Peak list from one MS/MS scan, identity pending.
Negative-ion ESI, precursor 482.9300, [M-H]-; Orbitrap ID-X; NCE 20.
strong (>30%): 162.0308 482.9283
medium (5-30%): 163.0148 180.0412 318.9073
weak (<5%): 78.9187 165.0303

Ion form [M-H]-; neutral M computed as 482.9300 + 1.0073 = 483.9373.
The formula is C16H14Br2N4O4 (-1.9 ppm, RDBE 11).
Observed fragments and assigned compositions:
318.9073 C9H9Br2N2O-, loss of C7H4N2O3
180.0412 C7H6N3O3-, loss of C9H7Br2NO
163.0148 C7H3N2O3-, loss of C9H10Br2N2O
162.0308 C7H4N3O2-, loss of C9H9Br2NO2
For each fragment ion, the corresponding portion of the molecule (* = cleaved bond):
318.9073 *NC(=O)CNc1cc(Br)c(C)c(Br)c1
180.0412 *NN=Cc1cc([N+](=O)[O-])ccc1O
163.0148 *N=Cc1cc([N+](=O)[O-])ccc1O
162.0308 *NN=Cc1cc([N+](=O)[O-])ccc1*
The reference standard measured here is L67, C16H14Br2N4O4, Cc1c(Br)cc(NCC(=O)NN=Cc2cc([N+](=O)[O-])ccc2O)cc1Br.
